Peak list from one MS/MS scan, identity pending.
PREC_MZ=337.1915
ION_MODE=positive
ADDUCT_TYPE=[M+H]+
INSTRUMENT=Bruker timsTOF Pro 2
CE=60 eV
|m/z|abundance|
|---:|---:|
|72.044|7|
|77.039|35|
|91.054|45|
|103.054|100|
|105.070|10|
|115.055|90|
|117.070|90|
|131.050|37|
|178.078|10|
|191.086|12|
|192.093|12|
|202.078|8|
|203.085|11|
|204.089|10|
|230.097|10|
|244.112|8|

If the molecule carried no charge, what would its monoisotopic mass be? 336.1838
Identify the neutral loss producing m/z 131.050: C12H18N2O
Formula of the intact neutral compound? C21H24N2O2
Groups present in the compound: amide; benzene ring
Connectivity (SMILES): CN(C)C(=O)c1cccc(CCNC(=O)C2(c3ccccc3)CC2)c1
Any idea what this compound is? N,N-dimethyl-3-{2-[(1-phenylcyclopropyl)formamido]ethyl}benzamide
